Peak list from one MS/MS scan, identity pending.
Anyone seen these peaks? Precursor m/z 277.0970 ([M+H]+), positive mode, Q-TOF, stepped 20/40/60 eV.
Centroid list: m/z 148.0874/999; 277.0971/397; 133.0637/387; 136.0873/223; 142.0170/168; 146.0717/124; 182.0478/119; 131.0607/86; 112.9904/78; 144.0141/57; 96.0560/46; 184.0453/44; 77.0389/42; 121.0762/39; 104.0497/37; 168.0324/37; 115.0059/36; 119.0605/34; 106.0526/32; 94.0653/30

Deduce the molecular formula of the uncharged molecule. C12H13ClN6
Name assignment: 6-[1-(5-chloropyrimidin-2-yl)pyrrolidin-2-yl]pyridazin-3-amine
In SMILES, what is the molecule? Nc1ccc(C2CCCN2c2ncc(Cl)cn2)nn1
